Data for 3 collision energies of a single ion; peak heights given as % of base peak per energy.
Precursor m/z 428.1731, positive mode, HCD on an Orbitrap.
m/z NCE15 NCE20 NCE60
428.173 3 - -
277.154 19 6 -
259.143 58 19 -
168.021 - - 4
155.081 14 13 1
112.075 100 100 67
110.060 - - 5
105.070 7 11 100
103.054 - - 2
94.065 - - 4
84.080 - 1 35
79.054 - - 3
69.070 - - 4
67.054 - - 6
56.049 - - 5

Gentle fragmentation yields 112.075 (C6H10NO+) as the main ion, while stronger fragmentation makes 105.070 (C8H9+) the main ion.
State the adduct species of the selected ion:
[M+H]+
What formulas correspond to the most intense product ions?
259.143 C15H19N2O2+, 155.081 C7H11N2O2+, 112.075 C6H10NO+, 105.070 C8H9+, 84.080 C5H10N+
What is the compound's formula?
C23H26ClN3O3
Class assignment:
Organoheterocyclic compounds > Benzoxazines
Top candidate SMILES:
CC(NC(=O)C1CCN(C(=O)N2CCOc3ccc(Cl)cc32)CC1)c1ccccc1
Structure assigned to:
1-(6-CHLORO-3,4-DIHYDRO-2H-1,4-BENZOXAZINE-4-CARBONYL)-N-(1-PHENYLETHYL)PIPERIDINE-4-CARBOXAMIDE
